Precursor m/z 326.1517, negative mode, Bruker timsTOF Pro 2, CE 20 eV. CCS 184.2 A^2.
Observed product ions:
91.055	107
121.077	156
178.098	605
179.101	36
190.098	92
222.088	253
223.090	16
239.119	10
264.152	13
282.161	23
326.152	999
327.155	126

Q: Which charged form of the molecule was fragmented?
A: [M-H]-
Q: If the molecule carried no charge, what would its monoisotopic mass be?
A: 327.1583
Q: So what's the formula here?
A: C18H21N3O3
Q: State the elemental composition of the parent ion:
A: C18H20N3O3-
Q: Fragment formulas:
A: 222.088 C10H12N3O3-; 190.098 C10H12N3O-; 178.098 C9H12N3O-; 121.077 C7H9N2-; 91.055 C7H7-
Q: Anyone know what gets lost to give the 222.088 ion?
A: C8H8
Q: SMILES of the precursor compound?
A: O=C(O)CN(CCc1ccccc1)C(=O)c1cnc2n1CCCC2
